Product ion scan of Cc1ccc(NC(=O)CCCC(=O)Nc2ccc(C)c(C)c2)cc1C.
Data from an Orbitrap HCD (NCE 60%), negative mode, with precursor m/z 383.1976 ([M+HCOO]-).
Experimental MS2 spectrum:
    41.0029 0.12
    44.9978 0.31
    69.0342 0.37
    120.0817 1.00
    174.0924 0.49
